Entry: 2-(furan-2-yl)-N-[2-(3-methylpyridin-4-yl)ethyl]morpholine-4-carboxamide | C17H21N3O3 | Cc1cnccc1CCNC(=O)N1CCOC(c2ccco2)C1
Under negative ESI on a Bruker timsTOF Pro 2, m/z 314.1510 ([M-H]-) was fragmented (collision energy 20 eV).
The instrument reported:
84.046 4
106.066 100
109.029 12
122.061 52
152.072 91
314.154 4
CCS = 180.3
